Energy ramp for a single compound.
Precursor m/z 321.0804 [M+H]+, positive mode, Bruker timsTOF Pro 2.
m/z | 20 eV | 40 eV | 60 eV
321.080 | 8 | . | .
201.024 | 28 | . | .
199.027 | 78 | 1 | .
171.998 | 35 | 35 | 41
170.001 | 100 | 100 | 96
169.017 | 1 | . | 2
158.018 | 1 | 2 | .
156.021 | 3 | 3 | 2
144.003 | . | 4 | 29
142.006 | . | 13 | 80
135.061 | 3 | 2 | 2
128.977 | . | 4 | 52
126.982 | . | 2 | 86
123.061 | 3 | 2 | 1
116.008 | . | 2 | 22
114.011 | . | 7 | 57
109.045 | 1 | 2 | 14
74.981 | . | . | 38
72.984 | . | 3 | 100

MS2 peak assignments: 199.027 C8H8ClN2O2+; 170.001 C7H5ClNO2+; 142.006 C6H5ClNO+; 126.982 C5H2ClNO+; 114.011 C5H5ClN+; 109.045 C7H6F+. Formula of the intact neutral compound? C16H14ClFN2O2. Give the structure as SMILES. COc1ncc(C(=O)N2CCC2c2cccc(F)c2)cc1Cl.
